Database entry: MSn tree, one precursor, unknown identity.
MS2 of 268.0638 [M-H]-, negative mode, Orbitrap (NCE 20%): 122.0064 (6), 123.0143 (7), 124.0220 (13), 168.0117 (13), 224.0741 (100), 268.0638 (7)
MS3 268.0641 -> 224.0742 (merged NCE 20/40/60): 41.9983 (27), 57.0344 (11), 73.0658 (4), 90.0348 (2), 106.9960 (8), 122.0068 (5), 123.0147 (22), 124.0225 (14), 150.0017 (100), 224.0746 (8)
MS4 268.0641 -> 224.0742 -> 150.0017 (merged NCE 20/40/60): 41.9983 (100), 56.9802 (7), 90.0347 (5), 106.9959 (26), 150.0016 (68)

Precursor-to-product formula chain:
C12H14NO4S- -(CO2)-> C11H14NO2S- -(C4H10O)-> C7H4NOS-
Proposed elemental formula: C12H15NO4S. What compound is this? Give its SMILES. C(=O)(OC(C)(C)C)N1CCc2sc(C(=O)O)cc21.
